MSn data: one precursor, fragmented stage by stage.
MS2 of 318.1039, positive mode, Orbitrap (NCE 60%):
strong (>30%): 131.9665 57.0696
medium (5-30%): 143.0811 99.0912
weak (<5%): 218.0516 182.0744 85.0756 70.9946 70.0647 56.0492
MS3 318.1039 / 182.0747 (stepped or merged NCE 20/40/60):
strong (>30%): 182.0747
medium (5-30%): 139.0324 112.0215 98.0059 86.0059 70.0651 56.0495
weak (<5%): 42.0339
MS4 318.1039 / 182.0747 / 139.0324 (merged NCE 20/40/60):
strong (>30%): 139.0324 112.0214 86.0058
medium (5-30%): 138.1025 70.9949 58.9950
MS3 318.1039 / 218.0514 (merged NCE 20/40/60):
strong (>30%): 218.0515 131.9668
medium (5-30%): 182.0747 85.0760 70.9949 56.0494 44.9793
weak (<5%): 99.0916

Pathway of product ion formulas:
C13H21ClN3O2S+, minus C5H9ClO2 gives C8H12N3S+, minus C2H5N gives C6H7N2S+
C13H21ClN3O2S+, minus C5H8O2 gives C8H13ClN3S+
{"adduct": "[M+H]+", "formula": "C13H20ClN3O2S", "smiles": "Clc1ncc(CN2CCN(C(=O)OC(C)(C)C)CC2)s1"}
